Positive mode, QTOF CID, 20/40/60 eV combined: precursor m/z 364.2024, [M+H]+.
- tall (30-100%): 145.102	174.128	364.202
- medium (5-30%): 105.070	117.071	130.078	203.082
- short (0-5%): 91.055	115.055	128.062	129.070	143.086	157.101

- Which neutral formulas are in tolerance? C22H25N3O2 (+1.2 ppm), C14H26F5N3O2 (+1.7 ppm), C19H26FN3O3 (-1.9 ppm), C21H30ClNO2 (-3.8 ppm); 44 CHNOPSFCl formulas within 10 ppm
- Proposed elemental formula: C22H25N3O2
- Interpreted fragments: 174.128 C12H16N+, 145.102 C11H13+, 105.070 C8H9+
- Any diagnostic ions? 91.055 = benzyl/tropylium
- Inferred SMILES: CCn1c(CN2CCC(c3ccccc3C)C2)nc2cc(C(=O)O)ccc21
